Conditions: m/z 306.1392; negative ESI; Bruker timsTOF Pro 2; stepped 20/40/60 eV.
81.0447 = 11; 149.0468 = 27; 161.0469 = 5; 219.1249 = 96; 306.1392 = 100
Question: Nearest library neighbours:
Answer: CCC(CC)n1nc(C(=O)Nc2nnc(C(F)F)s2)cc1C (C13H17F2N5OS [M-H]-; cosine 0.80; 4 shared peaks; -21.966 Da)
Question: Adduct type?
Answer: [M-H]-
Question: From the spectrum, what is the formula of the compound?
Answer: C14H21N5OS
Question: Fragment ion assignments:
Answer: 81.0447 C4H5N2-
Question: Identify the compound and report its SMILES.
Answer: CCc1nnc(NC(=O)c2cc(C)n(C(CC)CC)n2)s1
